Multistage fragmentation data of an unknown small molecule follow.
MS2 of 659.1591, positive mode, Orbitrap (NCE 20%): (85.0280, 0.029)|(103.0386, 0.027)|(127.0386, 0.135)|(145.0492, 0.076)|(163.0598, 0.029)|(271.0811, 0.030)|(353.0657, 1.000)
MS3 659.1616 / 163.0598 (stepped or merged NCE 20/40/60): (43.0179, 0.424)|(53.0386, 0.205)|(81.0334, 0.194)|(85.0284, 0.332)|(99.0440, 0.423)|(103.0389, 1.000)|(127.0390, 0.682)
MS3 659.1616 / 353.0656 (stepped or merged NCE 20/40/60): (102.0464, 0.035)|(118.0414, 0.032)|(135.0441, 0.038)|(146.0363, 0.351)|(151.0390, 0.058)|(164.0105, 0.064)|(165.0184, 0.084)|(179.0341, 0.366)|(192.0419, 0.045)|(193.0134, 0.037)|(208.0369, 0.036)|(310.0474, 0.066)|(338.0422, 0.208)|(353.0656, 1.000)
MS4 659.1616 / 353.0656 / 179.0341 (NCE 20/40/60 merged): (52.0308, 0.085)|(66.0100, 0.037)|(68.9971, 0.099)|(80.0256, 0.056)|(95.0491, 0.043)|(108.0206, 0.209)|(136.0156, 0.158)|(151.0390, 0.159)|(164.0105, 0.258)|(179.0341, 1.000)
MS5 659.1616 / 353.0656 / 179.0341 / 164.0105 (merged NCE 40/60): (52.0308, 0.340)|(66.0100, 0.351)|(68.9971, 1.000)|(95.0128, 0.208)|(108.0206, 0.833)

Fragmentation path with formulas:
C31H31O16+, minus C25H20O11 gives C6H11O5+
C31H31O16+, minus C12H18O9 gives C19H13O7+, minus C10H6O3 gives C9H7O4+, minus CH3 gives C8H4O4+
1. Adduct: [M+H]+
2. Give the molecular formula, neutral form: C31H30O16
3. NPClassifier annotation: Shikimates and Phenylpropanoids / Coumarins
4. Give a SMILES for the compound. c12cc(OC3OC(COC(=O)CC(C)(O)CC(=O)O)C(O)C(O)C3O)c(OC)cc1cc(Oc1ccc3ccc(=O)oc3c1)c(=O)o2
5. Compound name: HY-N8128
6. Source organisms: Wikstroemia retusa, Wikstroemia canescens, Ruta corsica and others
